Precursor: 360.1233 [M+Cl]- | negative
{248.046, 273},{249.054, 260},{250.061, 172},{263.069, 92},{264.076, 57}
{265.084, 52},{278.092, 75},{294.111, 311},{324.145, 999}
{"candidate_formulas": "C17H19N5O2 (+0.1 ppm), C9H21ClFN9O (-0.8 ppm), C16H23NO6 (+4.2 ppm), C14H25F2NO3S (+4.9 ppm); 15 CHNOPSFCl formulas within 5 ppm", "formula": "C17H19N5O2", "fragments": "324.145 C17H18N5O2-; 250.061 C14H8N3O2-; 248.046 C14H6N3O2-", "neutral_losses": "ClH (hydrogen chloride) to 324.145", "class": "Isoquinolines and derivatives / Isoquinoline quinones", "smiles": "NCCNc1ccc(NCCN)c2c1C(=O)c1ccncc1C2=O", "name": "Pixantrone", "instrument": "Orbitrap ID-X, MSn scans merged into one pseudo-MS2", "collision_energy": "stepped or merged NCE 15/20/40/60"}
